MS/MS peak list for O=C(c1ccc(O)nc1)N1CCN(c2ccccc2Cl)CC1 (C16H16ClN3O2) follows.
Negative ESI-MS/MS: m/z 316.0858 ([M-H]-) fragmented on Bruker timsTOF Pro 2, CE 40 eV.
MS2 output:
94.0289: 57 = C5H4NO-
136.0408: 34 = C7H6NO2-
189.0679: 24
274.0875: 18
316.0859: 100 = C16H15ClN3O2-
